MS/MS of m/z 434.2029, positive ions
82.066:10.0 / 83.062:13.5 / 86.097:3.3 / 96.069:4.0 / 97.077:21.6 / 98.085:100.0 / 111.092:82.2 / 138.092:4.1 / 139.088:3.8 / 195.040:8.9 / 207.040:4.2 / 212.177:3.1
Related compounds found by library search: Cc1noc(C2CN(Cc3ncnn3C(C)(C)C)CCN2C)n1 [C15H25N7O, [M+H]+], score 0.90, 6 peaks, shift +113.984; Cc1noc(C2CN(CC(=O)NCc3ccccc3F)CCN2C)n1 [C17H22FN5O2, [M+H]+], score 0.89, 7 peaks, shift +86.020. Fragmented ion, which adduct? [M+H]+. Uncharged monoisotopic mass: 433.1948. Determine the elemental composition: C21H28FN5O2S. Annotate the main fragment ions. 111.092 C6H11N2+, 98.085 C5H10N2+, 97.077 C5H9N2+, 83.062 C4H7N2+, 82.066 C5H8N+. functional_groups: amide, tertiary amine, benzene ring, piperazine, thiazole, aryl fluoride. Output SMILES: CC(C)CNC(=O)CN1CCN(CC(=O)Nc2nc(-c3ccc(F)cc3)cs2)CC1. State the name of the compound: 2-[4-({[4-(4-fluorophenyl)-1,3-thiazol-2-yl]carbamoyl}methyl)piperazin-1-yl]-N-(2-methylpropyl)acetamide. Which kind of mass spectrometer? Bruker timsTOF Pro 2. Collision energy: 60 eV. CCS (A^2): 204.6.
